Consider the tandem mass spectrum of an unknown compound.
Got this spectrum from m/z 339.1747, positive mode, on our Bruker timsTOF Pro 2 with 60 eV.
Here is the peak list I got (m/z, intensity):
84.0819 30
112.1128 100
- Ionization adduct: [M+H]+
- Monoisotopic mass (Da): 338.1664
- Assign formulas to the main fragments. 112.1128 C7H14N+, 84.0819 C5H10N+
- What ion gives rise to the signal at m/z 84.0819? C5H10N+
- Diagnostic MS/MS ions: 84.0819 = tetrahydropyridinium (piperidine type)
- Empirical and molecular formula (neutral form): C17H26N2O3S
- Which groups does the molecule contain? amide, sulfone, tertiary amine, benzene ring, piperidine
- Suggested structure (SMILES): CCN1CCCCC1C(=O)NCCc1ccc(S(C)(=O)=O)cc1
